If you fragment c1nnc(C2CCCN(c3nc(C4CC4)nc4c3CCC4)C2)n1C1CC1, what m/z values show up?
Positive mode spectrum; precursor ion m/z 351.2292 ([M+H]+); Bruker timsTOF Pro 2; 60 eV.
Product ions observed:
<x>121.0772 122.0724 134.0717 136.0873 148.0883 159.0920 160.0891 174.1046 176.1188 188.1189 214.1340 242.1658</x>
<ab>35 64 67 77 38 93 76 43 96 65 100 40</ab>
CCS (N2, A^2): 183.1
